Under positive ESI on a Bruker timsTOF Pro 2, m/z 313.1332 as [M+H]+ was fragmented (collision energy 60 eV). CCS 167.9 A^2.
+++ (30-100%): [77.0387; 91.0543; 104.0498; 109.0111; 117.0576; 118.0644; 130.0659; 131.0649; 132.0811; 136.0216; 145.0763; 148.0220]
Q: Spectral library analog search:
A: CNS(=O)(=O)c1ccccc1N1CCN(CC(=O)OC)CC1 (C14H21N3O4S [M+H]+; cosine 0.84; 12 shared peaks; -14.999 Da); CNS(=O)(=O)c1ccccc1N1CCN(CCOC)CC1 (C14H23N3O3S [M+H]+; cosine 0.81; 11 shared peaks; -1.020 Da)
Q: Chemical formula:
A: C13H20N4O3S
Q: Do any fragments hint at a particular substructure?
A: 77.0387 = phenyl
Q: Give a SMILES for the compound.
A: CNS(=O)(=O)c1ccccc1N1CCN(CC(N)=O)CC1
